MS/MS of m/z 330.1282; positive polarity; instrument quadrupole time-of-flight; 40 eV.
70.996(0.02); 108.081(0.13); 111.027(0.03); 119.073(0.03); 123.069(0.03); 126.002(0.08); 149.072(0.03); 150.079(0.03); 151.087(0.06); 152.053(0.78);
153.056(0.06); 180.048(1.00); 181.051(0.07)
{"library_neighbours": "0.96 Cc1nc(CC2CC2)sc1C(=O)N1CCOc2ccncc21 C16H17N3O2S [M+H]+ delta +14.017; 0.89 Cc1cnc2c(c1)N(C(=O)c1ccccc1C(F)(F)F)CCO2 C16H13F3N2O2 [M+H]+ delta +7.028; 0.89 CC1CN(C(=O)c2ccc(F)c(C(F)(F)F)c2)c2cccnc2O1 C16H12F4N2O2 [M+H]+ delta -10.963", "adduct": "[M+H]+", "candidate_formulas": "C17H19N3O2S (+3.4 ppm), C9H15F4N7O2 (-4.3 ppm), C11H24NO8P (-9.2 ppm); 52 CHNOPSFCl formulas within 10 ppm", "formula": "C17H19N3O2S", "precursor_ion": "C17H20N3O2S+", "smiles": "C1(Cc2nc(C)c(C(=O)N3CCOc4ncc(C)cc43)s2)CC1"}
